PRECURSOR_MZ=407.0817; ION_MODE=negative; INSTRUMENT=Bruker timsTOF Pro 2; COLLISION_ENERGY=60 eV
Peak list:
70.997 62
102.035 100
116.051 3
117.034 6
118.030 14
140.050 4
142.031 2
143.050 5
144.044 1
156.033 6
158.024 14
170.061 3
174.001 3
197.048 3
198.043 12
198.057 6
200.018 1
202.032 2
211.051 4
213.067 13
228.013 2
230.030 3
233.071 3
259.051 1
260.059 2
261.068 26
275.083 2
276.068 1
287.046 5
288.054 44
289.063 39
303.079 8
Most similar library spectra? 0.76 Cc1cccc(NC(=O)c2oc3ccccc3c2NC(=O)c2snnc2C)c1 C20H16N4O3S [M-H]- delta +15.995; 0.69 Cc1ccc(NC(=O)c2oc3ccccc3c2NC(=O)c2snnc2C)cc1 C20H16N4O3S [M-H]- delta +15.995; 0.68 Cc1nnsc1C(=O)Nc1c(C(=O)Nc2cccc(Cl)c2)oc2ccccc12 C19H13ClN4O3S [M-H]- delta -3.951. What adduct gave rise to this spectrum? [M-H]-. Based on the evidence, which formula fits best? C20H16N4O4S. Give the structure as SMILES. COc1ccc(NC(=O)c2oc3ccccc3c2NC(=O)c2snnc2C)cc1.
